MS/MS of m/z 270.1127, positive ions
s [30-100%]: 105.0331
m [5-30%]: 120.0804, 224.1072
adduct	[M+H]+
neutral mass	269.1052
formula	C16H15NO3
precursor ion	C16H16NO3+
groups	carboxylic acid; amide; benzene ring
smiles	O=C(NC(Cc1ccccc1)C(=O)O)c1ccccc1
name	N-Benzoyl-l-phenylalanine
instrument	Orbitrap ID-X
collision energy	NCE 20
